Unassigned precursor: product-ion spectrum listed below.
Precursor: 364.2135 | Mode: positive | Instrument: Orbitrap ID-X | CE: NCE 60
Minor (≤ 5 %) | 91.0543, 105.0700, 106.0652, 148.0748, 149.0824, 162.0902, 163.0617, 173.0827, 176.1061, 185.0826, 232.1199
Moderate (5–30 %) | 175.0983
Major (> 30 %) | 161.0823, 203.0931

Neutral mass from [M+H]+: 364.2135 - 1.0073 = 363.2062 Da.
17 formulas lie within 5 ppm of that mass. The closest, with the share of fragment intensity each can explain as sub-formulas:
C21H25N5O +0.9 ppm, 100%
C18H26FN5O2 -2.3 ppm, 100%
C9H28F2N9O2P -2.6 ppm, 44%
Rather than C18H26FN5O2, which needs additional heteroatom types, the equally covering C21H25N5O is selected (+0.9 ppm, RDBE 12).
My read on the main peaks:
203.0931 C10H11N4O+, loss of C11H15N
185.0826 C10H9N4+, loss of C11H17NO
175.0983 C9H11N4+, loss of C12H15NO
161.0823 C8H9N4+, loss of C13H17NO
106.0652 C7H8N+, loss of C14H18N4O
Conclusion: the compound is Cc1nc2ncnn2c(C)c1CCC(=O)N1CC(C)(C)C1c1ccccc1, formula C21H25N5O.
